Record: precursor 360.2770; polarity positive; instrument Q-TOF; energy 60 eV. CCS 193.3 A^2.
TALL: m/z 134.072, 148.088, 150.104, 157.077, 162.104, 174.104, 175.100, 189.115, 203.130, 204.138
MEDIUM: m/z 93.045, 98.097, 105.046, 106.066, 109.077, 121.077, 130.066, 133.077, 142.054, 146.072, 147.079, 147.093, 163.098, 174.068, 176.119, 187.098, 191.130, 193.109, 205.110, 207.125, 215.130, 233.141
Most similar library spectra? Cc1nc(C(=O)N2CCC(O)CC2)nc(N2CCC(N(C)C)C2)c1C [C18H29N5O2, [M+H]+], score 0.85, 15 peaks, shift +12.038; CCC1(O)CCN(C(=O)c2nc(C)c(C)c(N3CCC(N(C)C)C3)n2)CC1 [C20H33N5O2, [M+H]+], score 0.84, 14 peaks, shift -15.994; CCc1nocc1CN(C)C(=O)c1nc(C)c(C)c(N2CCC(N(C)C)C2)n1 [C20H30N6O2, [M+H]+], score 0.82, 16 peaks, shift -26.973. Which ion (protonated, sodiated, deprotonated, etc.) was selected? [M+H]+. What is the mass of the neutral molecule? 359.2685. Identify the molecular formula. C20H33N5O. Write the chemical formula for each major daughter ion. 203.130 C11H15N4+, 189.115 C10H13N4+, 175.100 C9H11N4+, 174.104 C10H12N3+, 162.104 C9H12N3+, 150.104 C8H12N3+, 148.088 C8H10N3+, 134.072 C7H8N3+. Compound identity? 4-[(3R)-3-(dimethylamino)pyrrolidin-1-yl]-N-(3,3-dimethylcyclobutyl)-N,5,6-trimethylpyrimidine-2-carboxamide. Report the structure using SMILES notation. Cc1nc(C(=O)N(C)C2CC(C)(C)C2)nc(N2CCC(N(C)C)C2)c1C.
